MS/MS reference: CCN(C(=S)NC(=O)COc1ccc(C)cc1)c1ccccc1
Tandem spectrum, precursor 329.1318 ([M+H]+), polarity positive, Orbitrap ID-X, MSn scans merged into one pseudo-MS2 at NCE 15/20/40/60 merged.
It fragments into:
pic 51.0229 / 83; pic 77.0385 / 186 <C6H5+>; pic 92.0494 / 49 <C6H6N+>; pic 93.0571 / 170 <C6H7N+>; pic 94.0649 / 82 <C6H8N+>; pic 95.0490 / 286 <C6H7O+>; pic 105.0446 / 88; pic 109.0105 / 106; pic 119.0602 / 523; pic 122.0963 / 180 <C8H12N+>; pic 136.0214 / 868 <C7H6NS+>; pic 147.0915 / 122; pic 164.0528 / 624 <C9H10NS+>; pic 193.0430 / 160 <C9H9N2OS+>; pic 221.0744 / 999 <C11H13N2OS+>; pic 329.1316 / 195 <C18H21N2O2S+>.
